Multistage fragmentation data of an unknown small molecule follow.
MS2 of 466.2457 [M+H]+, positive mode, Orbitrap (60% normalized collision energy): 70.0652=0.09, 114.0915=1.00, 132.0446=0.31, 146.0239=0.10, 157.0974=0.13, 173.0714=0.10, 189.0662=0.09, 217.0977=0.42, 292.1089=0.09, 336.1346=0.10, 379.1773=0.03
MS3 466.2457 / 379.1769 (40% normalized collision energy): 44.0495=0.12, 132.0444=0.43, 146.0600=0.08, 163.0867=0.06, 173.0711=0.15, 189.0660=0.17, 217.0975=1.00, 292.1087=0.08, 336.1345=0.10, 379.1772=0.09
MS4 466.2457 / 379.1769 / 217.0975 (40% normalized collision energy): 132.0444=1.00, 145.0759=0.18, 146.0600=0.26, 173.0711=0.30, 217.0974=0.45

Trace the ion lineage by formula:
C25H32N5O4+, minus C4H9NO gives C21H23N4O3+, minus C9H10N2O gives C12H13N2O2+
1. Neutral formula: C25H31N5O4
2. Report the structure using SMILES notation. O=C(NCCN1CCOCC1)Nc1ccc(C(=O)C=Cc2cccc(N3CCOCC3)n2)cc1
